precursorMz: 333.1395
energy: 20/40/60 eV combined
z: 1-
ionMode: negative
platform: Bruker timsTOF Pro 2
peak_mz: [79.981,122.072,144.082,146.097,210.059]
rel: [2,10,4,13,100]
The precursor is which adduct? [M-H]-. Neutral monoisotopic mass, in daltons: 334.1463. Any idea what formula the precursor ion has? C16H21N4O2S-. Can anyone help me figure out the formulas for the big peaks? 210.059 C10H12NO2S-, 122.072 C6H8N3-. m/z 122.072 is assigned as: C6H8N3-. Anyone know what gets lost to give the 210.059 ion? C6H9N3. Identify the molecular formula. C16H22N4O2S. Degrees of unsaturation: 8. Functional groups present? sulfonamide; benzene ring. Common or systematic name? N-[2-(5-methyl-1H-1,2,4-triazol-3-yl)propan-2-yl]-5,6,7,8-tetrahydronaphthalene-2-sulfonamide. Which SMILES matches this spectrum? Cc1nc(C(C)(C)NS(=O)(=O)c2ccc3c(c2)CCCC3)n[nH]1.
